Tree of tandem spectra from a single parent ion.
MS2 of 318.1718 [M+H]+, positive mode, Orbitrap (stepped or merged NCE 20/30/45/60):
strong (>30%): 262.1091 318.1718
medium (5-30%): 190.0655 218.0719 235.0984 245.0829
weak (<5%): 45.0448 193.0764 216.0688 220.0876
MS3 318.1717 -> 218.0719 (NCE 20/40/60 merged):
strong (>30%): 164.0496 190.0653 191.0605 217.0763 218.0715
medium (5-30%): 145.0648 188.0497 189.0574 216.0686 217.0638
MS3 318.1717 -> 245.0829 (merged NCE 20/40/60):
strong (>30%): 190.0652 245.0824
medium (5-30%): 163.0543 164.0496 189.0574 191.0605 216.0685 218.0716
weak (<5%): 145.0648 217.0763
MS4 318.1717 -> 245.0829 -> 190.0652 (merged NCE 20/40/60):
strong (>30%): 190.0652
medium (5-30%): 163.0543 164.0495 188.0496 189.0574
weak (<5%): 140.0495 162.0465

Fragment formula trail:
C19H20N5+ -(C4H11N)-> C15H9N4+ -(CHN3)-> C14H8N+
Formula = C19H19N5
Smiles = CC(C)(C)n1nc(-c2cccc3ccccc23)c2c(N)ncnc21
